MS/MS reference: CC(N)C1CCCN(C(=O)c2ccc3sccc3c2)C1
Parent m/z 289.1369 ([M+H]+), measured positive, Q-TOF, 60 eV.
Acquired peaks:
# Dominant [over 30%]
133.0118 [C8H5S+]
# Intermediate [5 to 30%]
89.0392 161.0066 [C9H5OS+] 161.0176 151.0229
Collision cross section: 170.9
